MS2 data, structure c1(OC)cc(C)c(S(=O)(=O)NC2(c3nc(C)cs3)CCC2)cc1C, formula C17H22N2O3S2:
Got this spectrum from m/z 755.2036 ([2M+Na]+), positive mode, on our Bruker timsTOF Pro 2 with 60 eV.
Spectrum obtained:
<pre>
238.0554 5
389.0966 100 C17H22N2NaO3S2+
</pre>
CCS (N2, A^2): 266.9
